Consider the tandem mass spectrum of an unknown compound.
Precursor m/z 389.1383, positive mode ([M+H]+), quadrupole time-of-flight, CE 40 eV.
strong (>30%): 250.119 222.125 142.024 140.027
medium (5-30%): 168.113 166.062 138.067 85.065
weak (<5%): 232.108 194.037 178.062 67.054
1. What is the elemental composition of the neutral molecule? C19H21ClN4O3
2. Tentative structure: O=C(Nc1cnn(CC2CCCO2)c1)C1CC(=O)N(c2ccccc2Cl)C1
